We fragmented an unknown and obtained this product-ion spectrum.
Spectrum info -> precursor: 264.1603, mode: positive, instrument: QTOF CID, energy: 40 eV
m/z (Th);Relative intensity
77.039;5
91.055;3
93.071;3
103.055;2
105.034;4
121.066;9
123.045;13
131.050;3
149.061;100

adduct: [M+H]+
formula: C15H21NO3
groups: alcohol, secondary amine, benzene ring
smiles: OC1CCCCC1NCc1ccc2c(c1)OCCO2
